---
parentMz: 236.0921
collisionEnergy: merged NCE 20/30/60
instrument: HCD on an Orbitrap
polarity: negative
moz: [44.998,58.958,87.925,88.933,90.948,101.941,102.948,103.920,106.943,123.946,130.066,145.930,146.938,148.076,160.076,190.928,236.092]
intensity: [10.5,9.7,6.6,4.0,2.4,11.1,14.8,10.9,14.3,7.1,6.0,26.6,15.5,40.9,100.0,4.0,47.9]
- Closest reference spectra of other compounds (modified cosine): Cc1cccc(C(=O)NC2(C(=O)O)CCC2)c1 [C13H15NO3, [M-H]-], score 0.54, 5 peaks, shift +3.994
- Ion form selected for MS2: [M-H]-
- Formulas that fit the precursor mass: C7H16ClN5O2 (+0.5 ppm), C6H16N5O3P (+1.3 ppm), C10H17F2NOS (-2.2 ppm), C13H16FNS (+2.6 ppm), C12H15NO4 (-3.1 ppm)
- Based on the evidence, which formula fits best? C12H15NO4
- Note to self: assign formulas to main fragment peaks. 160.076 C10H10NO-; 148.076 C9H10NO-; 130.066 C9H8N-; 44.998 CHO2-
- double_bond_equivalents: 6
- Candidate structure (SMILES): COC1(c2ccc(C(=O)O)cn2)CCOCC1
